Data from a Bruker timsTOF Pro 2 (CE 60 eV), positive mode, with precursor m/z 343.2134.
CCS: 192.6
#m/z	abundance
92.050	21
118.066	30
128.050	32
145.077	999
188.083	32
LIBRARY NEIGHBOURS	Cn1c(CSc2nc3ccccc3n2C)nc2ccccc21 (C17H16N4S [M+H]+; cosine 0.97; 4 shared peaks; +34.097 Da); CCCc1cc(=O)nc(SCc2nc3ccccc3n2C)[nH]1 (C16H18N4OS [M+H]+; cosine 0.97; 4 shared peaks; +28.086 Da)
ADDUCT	[M+H]+
FORMULA	C19H26N4O2
FRAGMENTS	188.083 C10H10N3O+, 145.077 C9H9N2+, 128.050 C9H6N+
SMILES	Cn1c(CNC(=O)N2CCC(OCC3CC3)CC2)nc2ccccc21
